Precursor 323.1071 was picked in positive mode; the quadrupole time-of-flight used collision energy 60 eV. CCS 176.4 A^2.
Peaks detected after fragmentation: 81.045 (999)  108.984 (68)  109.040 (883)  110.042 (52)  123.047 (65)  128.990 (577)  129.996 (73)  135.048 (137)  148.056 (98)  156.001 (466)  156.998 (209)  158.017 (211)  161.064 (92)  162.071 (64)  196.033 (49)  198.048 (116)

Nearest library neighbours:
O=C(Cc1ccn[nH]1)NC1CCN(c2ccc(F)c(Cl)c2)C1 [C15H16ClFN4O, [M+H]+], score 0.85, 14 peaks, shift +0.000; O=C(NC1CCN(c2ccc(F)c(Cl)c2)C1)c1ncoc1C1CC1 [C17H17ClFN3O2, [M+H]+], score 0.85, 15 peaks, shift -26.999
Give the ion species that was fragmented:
[M+H]+
What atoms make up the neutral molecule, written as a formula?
C15H16ClFN4O
What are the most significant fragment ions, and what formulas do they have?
158.017 C7H6ClFN+; 156.001 C7H4ClFN+; 128.990 C6H3ClF+; 109.040 C5H5N2O+; 81.045 C4H5N2+
Unsaturation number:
9
Connectivity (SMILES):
c1(F)ccc(N2CCC(NC(=O)Cc3ncc[nH]3)C2)cc1Cl
Known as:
N-[1-(3-chloro-4-fluorophenyl)pyrrolidin-3-yl]-2-(1H-imidazol-2-yl)acetamide
